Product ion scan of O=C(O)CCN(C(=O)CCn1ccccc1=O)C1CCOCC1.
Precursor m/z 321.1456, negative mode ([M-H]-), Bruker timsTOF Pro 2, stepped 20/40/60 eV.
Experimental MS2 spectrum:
<pre>
> Mz 94.0289 Int 79.9 (C5H4NO-)
> Mz 96.0439 Int 2.4 (C5H6NO-)
> Mz 124.0770 Int 9.0 (C7H10NO-)
> Mz 154.0872 Int 86.4 (C8H12NO2-)
> Mz 172.0978 Int 12.4 (C8H14NO3-)
> Mz 226.1083 Int 100.0 (C11H16NO4-)
> Mz 249.1252 Int 2.0 (C13H17N2O3-)
</pre>
CCS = 187.9
